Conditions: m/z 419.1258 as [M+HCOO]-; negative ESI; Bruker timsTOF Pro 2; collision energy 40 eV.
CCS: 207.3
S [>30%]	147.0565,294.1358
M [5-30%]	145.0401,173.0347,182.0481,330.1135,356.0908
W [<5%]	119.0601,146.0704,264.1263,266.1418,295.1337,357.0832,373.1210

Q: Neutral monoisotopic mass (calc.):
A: 374.1258
Q: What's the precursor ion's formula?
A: C18H20ClN6O4-
Q: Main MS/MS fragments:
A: 356.0908 C17H15ClN5O2-, 330.1135 C16H17ClN5O-, 294.1358 C16H16N5O-, 182.0481 C8H9ClN3-, 147.0565 C8H7N2O-, 146.0704 C8H8N3-, 145.0401 C8H5N2O-, 119.0601 C7H7N2-
Q: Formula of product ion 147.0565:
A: C8H7N2O-
Q: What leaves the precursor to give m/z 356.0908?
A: CH5NO2
Q: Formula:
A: C17H19ClN6O2
Q: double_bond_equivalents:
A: 11
Q: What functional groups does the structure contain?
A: amide; aniline nitrogen; urea; benzene ring; pyrrolidine; pyrimidine; aryl chloride
Q: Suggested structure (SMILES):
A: C(=O)(NCc1cccc(NC(N)=O)c1)c1nc(N2CCCC2)ncc1Cl
